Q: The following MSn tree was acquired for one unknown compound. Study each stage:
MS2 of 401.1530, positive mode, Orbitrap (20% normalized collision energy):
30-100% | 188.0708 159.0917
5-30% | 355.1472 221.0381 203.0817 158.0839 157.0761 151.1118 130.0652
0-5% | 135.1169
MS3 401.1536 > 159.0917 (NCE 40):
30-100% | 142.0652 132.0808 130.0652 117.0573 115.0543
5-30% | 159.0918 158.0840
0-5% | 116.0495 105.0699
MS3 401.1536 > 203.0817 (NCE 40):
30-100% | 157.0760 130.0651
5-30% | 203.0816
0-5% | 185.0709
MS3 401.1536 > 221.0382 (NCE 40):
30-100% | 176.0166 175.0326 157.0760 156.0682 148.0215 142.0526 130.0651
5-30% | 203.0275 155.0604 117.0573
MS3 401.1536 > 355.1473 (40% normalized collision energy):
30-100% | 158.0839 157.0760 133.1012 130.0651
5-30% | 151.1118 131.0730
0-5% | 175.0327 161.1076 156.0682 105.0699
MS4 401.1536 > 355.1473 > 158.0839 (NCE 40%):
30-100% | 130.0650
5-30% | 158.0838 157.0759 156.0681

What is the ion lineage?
C21H25N2O4S+ -(C11H14O4S)-> C10H11N2+
C21H25N2O4S+ -(C10H14O2S)-> C11H11N2O2+
C21H25N2O4S+ -(C11H16O2)-> C10H9N2O2S+
C21H25N2O4S+ -(CH2O2)-> C20H23N2O2S+ -(C10H13O2S)-> C10H10N2+
adduct	[M+H]+
formula	C21H24N2O4S
class	Benzenesulfonamides
name	N-[(2,3,5,6-tetramethylphenyl)sulfonyl]tryptophan
smiles	Cc1cc(C)c(C)c(S(=O)(=O)NC(Cc2c[nH]c3ccccc23)C(=O)O)c1C
